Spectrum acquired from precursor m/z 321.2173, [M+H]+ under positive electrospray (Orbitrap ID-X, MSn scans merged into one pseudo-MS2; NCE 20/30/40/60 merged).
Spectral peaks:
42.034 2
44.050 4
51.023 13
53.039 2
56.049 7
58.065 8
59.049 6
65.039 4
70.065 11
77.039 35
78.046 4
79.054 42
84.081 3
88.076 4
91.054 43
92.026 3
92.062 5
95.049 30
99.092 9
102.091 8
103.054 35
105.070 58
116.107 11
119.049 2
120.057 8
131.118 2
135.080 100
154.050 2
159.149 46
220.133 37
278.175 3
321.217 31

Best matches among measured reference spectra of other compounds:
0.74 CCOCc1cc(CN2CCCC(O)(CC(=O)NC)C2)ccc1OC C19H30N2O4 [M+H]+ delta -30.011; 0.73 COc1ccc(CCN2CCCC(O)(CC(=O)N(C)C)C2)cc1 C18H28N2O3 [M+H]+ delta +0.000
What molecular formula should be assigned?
C18H28N2O3
Fragment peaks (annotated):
159.149 C8H19N2O+, 135.080 C9H11O+, 105.070 C8H9+, 91.054 C7H7+, 79.054 C6H7+
Do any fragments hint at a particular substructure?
91.054 = benzyl/tropylium, 77.039 = phenyl
Assigned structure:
C1CN(C(=O)C(C)c2cccc(OC)c2)CCCN1CCOC
